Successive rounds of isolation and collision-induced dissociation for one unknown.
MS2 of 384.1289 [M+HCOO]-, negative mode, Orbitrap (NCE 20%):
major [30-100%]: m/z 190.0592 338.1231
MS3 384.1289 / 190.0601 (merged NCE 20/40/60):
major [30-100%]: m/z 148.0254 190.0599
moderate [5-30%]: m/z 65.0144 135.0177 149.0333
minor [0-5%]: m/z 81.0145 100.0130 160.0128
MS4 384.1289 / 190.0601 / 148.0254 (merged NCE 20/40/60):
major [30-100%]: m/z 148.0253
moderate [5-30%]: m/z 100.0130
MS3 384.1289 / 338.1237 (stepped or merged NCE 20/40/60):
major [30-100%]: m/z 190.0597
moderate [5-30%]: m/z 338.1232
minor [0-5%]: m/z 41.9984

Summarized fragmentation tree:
C16H17F3N5O3-, minus C9H10N2O3 gives C7H7F3N3-, minus C2H4N gives C5H3F3N2-
C16H17F3N5O3-, minus CH2O2 gives C15H15F3N5O-
formula	C15H16F3N5O
smiles	Cc1cc(NC(=O)N2CCn3nc(C(F)(F)F)cc3C2)cc(C)n1
